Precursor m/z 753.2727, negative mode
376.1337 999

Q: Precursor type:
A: [2M-H]-
Q: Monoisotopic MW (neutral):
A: 377.1409
Q: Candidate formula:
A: C18H23N3O4S
Q: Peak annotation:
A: 376.1337 C18H22N3O4S-
Q: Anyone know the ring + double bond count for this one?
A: 9
Q: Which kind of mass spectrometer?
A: Bruker timsTOF Pro 2
Q: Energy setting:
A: 20 eV
Q: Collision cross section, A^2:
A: 272.6
